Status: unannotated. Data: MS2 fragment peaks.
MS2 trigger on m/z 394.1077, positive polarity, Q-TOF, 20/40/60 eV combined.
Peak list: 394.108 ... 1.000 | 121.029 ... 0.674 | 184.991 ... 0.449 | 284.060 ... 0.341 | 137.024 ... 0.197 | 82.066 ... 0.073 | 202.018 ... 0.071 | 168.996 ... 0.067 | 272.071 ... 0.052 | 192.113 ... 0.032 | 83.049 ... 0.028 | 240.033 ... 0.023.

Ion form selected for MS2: [M+H]+
Neutral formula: C17H19N3O6S
Report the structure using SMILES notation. O=S(=O)(NCC1CCC(c2nc(C3CC3)no2)O1)c1ccc2c(c1)OCO2
